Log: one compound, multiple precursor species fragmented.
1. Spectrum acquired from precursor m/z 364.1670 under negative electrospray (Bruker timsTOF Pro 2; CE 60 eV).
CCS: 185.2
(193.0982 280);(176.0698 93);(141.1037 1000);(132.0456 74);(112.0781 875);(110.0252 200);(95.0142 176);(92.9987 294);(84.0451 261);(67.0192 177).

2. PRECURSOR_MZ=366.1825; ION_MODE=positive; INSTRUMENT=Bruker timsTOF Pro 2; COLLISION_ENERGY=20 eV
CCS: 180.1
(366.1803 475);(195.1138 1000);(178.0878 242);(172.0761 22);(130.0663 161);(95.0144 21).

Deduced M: 365.1743 from 364.1670 as [M-H]-, 365.1752 from 366.1825 as [M+H]+.
Formula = C21H23N3O3
Fragments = from the [M+H]+ precursor, 195.1138 C10H15N2O2+; 178.0878 C10H12NO2+; 130.0663 C9H8N+
Smiles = c12ccccc1c(CCC(=O)NC1CCN(C(=O)c3ccco3)CC1)c[nH]2
Name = N-[1-(furan-2-carbonyl)piperidin-4-yl]-3-(1H-indol-3-yl)propanamide
